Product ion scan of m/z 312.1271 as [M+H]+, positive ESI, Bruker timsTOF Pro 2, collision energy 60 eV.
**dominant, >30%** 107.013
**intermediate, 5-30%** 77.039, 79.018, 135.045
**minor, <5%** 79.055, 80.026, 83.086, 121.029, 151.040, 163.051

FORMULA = C15H21NO4S
SMILES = CN(C1CC(C)(C)C1)S(=O)(=O)c1ccc2c(c1)OCCO2
NAME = N-(3,3-dimethylcyclobutyl)-N-methyl-2,3-dihydro-1,4-benzodioxine-6-sulfonamide
